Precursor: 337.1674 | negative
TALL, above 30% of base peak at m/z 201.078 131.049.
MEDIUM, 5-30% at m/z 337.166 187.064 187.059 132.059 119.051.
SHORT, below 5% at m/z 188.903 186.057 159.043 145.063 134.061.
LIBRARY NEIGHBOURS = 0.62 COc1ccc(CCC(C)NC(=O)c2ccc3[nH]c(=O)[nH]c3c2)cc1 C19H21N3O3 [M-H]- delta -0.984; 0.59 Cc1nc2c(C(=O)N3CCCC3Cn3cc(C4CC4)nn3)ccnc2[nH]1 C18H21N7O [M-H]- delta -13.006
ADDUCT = [M-H]-
NEUTRAL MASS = 338.1743
CANDIDATE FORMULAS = C19H22N4O2 (+1.2 ppm), C15H28ClFN2O3 (-7.6 ppm), C12H27N4O5P (+8.2 ppm), C14H20F2N8 (-9.5 ppm); 39 CHNOPSFCl formulas within 10 ppm
FORMULA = C19H22N4O2
PRECURSOR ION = C19H21N4O2-
SMILES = CCN(C(=O)c1cnc2[nH]c(C)nc2c1)C(C)c1cccc(OC)c1
NAME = N-ethyl-N-[1-(3-methoxyphenyl)ethyl]-2-methyl-3H-imidazo[4,5-b]pyridine-6-carboxamide
INSTRUMENT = Bruker timsTOF Pro 2
COLLISION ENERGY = 40 eV
CCS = 193.3
